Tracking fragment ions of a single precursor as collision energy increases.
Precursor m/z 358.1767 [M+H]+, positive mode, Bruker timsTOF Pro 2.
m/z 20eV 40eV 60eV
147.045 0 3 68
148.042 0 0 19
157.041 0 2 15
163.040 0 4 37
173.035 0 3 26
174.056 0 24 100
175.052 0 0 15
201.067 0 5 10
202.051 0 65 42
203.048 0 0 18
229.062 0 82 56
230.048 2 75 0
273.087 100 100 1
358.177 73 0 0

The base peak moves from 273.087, C14H13N2O4+, at the lowest energy to 174.056, C10H8NO2+, at the highest.
1. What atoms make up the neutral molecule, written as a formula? C19H23N3O4
2. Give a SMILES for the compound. CCN(CCNC(=O)c1ncoc1-c1ccc2c(c1)OCCO2)C1CC1
3. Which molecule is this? N-{2-[cyclopropyl(ethyl)amino]ethyl}-5-(2,3-dihydro-1,4-benzodioxin-6-yl)-1,3-oxazole-4-carboxamide
